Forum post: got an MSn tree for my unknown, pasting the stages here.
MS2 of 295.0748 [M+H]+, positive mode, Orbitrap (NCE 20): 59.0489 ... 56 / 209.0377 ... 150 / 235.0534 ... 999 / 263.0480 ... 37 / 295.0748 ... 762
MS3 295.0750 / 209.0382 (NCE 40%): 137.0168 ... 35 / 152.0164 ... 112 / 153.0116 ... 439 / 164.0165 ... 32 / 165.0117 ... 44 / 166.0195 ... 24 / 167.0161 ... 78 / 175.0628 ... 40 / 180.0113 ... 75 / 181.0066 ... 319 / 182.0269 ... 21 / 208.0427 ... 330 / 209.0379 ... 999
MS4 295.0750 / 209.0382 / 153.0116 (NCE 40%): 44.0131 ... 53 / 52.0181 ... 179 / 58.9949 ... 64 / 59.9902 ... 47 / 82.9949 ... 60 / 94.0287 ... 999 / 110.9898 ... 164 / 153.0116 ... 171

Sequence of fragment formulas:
C13H15N2O4S+, minus C4H6O2 gives C9H9N2O2S+, minus C3H4O gives C6H5N2OS+
Q: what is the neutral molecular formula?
C13H14N2O4S
Compound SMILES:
COC(C)C(=O)Nc1nc2cc3c(cc2s1)OCCO3
